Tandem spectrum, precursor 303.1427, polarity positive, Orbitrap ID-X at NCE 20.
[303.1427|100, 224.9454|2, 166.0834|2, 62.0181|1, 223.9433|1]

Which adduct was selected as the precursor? [M+H]+. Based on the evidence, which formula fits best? C13H17F3N4O. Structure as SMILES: O=C(C1CCc2nncn2C1)N1CCC(C(F)(F)F)CC1.
